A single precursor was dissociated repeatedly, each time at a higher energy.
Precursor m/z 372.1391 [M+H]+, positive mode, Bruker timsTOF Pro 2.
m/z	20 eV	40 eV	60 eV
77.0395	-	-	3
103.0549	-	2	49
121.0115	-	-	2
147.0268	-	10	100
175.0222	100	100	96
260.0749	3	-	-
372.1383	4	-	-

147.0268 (C9H7S+) becomes the base peak at high energy, while 175.0222 (C10H7OS+) holds that role at low energy.
{"fragments": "175.0222 C10H7OS+; 147.0268 C9H7S+", "formula": "C19H21N3O3S", "smiles": "c1(C(=O)N2CCOCC2c2nnc(C(C)C)o2)cc2cc(C)ccc2s1"}
